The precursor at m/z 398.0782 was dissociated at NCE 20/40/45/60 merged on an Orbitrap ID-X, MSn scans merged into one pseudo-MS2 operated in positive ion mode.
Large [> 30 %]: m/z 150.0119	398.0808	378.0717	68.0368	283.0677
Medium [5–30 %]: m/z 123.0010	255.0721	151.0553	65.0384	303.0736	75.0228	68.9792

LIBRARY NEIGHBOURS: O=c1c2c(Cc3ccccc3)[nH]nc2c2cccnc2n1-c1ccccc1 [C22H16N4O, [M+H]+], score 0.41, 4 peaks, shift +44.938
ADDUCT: [M+H]+
NEUTRAL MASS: 397.0708
FORMULA: C17H14F3N3O3S
FRAGMENTS: 378.0717 C17H14F2N3O3S+; 303.0736 C16H10F3N2O+; 283.0677 C16H9F2N2O+; 75.0228 C6H3+
NEUTRAL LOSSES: FH (hydrogen fluoride) to 378.0717
CLASS: Organoheterocyclic compounds > Azoles > Pyrazoles
SMILES: COc1ccc(-c2cc(C(F)F)nn2-c2ccc(S(N)(=O)=O)cc2)cc1F
NAME: Deracoxib
